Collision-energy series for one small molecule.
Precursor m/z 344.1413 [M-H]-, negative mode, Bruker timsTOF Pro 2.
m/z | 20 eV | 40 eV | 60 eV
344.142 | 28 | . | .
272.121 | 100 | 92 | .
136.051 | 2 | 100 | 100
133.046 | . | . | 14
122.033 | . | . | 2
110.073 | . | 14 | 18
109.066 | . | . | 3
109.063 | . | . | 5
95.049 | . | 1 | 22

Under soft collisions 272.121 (C15H15FN3O-) leads; under hard collisions 136.051 (C6H6N3O-) leads.
Q: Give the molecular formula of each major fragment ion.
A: 272.121 C15H15FN3O-; 136.051 C6H6N3O-; 133.046 C9H6F-; 110.073 C5H8N3-
Q: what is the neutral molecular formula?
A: C18H20FN3O3
Q: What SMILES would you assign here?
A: Cc1nn(CCC(=O)O)c(C)c1NC(=O)C1CCc2cc(F)ccc21
Q: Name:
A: 3-[4-(5-fluoro-2,3-dihydro-1H-indene-1-amido)-3,5-dimethyl-1H-pyrazol-1-yl]propanoic acid
